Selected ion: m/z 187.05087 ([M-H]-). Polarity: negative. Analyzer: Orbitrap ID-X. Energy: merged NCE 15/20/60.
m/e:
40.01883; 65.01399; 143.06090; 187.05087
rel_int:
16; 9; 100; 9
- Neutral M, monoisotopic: 188.0586
- Suggest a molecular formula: C10H8N2O2
- SMILES: O=C(O)c1cc(-c2ccccc2)n[nH]1
